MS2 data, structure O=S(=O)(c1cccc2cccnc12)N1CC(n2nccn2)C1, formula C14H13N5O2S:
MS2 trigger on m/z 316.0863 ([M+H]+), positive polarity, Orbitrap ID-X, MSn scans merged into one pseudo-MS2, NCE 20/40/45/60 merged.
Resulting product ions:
> picco 316.086 int. 100 "C14H14N5O2S+"
> picco 210.022 int. 21
> picco 192.011 int. 30 "C9H6NO2S+"
> picco 146.060 int. 58
> picco 129.045 int. 16
> picco 128.049 int. 90 "C9H6N+"
> picco 118.065 int. 27
> picco 117.057 int. 13
> picco 95.049 int. 15
> picco 91.054 int. 25
> picco 75.023 int. 31
> picco 51.023 int. 22
